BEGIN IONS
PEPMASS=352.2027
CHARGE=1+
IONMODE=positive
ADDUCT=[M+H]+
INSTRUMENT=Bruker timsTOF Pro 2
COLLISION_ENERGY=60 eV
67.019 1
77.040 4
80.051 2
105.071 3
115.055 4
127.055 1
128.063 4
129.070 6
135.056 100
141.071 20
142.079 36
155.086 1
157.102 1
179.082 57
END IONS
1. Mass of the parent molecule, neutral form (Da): 351.1947
2. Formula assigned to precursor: C21H26N3O2+
3. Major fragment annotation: 179.082 C9H11N2O2+; 142.079 C11H10+; 135.056 C7H7N2O+
4. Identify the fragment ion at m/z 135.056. C7H7N2O+
5. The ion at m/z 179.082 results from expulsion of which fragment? C12H15N
6. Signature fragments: 77.040 = phenyl
7. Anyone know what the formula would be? C21H25N3O2
8. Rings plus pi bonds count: 11
9. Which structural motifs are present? amide, benzene ring, pyrazole
10. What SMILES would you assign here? Cc1cccc(C2=CCN(C(=O)c3n[nH]c4c3CC(C)OC4C)CC2)c1
